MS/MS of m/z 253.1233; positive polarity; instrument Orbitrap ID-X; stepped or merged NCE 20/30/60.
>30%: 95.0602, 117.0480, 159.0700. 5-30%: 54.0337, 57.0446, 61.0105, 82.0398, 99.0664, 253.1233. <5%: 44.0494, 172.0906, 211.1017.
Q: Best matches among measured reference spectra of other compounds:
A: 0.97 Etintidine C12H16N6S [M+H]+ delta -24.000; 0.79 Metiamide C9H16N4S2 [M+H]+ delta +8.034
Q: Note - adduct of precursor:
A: [M+H]+
Q: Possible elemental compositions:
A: C11H22Cl2N2 (+0.1 ppm), C10H16N6S (+1.2 ppm), C7H17FN6OS (-3.3 ppm); 8 CHNOPSFCl formulas within 5 ppm
Q: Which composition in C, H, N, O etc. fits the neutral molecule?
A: C10H16N6S
Q: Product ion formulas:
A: 159.0700 C5H11N4S+; 117.0480 C4H9N2S+; 99.0664 C3H7N4+; 95.0602 C5H7N2+; 82.0398 C3H4N3+
Q: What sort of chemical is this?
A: Imidazoles
Q: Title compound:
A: cimetidine
Q: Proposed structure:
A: CN=C(NC#N)NCCSCc1nc[nH]c1C
